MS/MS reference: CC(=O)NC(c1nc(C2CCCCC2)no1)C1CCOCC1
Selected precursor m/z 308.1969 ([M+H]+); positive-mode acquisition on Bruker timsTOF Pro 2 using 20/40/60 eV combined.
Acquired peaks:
mass = [308.1975,266.1878,249.1604,156.1026,126.0921,125.1081,114.0921,97.0659,96.0812,84.0815,79.0548];
height = [31,7,4,27,6,100,48,47,5,5,5];
label = ["C16H26N3O3+","C14H24N3O2+","C14H21N2O2+","C8H14NO2+","C7H12NO+","C7H13N2+","C6H12NO+","C6H9O+","C6H10N+","C5H10N+","C6H7+"]
